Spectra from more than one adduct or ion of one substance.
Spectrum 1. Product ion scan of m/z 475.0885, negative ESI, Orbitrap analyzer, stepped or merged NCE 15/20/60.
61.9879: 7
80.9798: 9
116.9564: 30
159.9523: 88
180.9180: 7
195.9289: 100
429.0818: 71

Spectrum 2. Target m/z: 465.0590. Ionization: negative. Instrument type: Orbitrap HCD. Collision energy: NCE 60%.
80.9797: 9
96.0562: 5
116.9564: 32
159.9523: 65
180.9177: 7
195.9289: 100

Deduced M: 430.0903 from 475.0885 as [M+HCOO]-; 430.0896 from 465.0590 as [M+Cl]-.
FORMULA	C17H23ClN4O3S2
FRAGMENTS	from the [M+Cl]- precursor, 116.9564 C4H2ClS-, 96.0562 C4H6N3-
SMILES	Cc1cc(NC(=O)C2CCN(S(=O)(=O)c3ccc(Cl)s3)CC2)n(C(C)C)n1
